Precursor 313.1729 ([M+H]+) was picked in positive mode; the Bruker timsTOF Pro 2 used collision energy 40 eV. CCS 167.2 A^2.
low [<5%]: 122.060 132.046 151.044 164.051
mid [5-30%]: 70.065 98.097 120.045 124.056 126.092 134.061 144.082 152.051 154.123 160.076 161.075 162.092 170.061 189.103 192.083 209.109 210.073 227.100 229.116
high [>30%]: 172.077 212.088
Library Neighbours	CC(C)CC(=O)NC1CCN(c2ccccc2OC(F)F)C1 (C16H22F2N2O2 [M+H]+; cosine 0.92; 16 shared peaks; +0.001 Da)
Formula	C16H22F2N2O2
Fragments	212.088 C11H12F2NO+, 209.109 C11H14FN2O+, 189.103 C11H13N2O+, 154.123 C9H16NO+, 126.092 C7H12NO+
Diagnostic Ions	70.065 = pyrrolinium (proline/pyrrolidine immonium)
Name	N-{1-[2-(difluoromethoxy)phenyl]pyrrolidin-3-yl}-2-methylbutanamide
Smiles	CCC(C)C(=O)NC1CCN(c2ccccc2OC(F)F)C1
